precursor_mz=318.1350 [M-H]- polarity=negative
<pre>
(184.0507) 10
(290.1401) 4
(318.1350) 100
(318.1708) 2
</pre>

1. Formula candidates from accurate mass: C8H23F2N7S2 (-0.5 ppm), C14H22FNO6 (-2.6 ppm), C18H17N5O (-3.2 ppm), C12H22ClN5O3 (+3.6 ppm), C10H24ClF2N5S (+4.3 ppm); 17 CHNOPSFCl formulas within 5 ppm
2. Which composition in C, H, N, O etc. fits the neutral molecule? C18H17N5O
3. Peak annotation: 290.1401 C17H16N5-; 184.0507 C10H6N3O-
4. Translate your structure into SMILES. O=C(Nc1cccc(-c2ccn[nH]2)c1)c1ncnc2c1CCCC2
5. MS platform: Orbitrap ID-X
6. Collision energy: NCE 20%
